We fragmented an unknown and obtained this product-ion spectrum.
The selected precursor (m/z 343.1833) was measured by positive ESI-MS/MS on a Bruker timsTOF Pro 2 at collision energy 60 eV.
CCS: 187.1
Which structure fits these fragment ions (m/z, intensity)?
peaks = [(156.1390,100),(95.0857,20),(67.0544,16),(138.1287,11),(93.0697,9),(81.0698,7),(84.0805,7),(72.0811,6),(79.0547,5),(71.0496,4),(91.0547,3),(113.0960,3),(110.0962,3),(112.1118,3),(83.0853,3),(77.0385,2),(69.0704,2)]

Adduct [M+H]+ -> M = 343.1833 - 1.0073 = 342.1760 Da
Elemental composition C17H24F2N2O3 (+1.5 ppm, RDBE 6), picked from 44 formulas within 10 ppm.
So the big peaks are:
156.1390 C9H18NO+, loss of C8H7F2NO2
138.1287 C9H16N+, loss of C8H9F2NO3
95.0857 C7H11+, loss of C10H14F2N2O3
93.0697 C7H9+, loss of C10H16F2N2O3
67.0544 C5H7+, loss of C12H18F2N2O3
Candidate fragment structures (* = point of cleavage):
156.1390 *C(C)N1CCCC(CCO)C1
138.1287 *CCC1CCCN(C(*)C)C1
These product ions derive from CC(C(=O)Nc1ccc(OC(F)F)cc1)N1CCCC(CCO)C1, molecular formula C17H24F2N2O3.
Alternative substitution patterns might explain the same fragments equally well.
